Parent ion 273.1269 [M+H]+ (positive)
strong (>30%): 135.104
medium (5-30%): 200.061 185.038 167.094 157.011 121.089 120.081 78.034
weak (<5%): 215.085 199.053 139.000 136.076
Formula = C12H20N2O3S
Precursor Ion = C12H21N2O3S+
Smiles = CC(O)CNS(=O)(=O)c1ccc(C(C)(C)C)nc1
Instrument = Orbitrap ID-X
Collision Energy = NCE 60
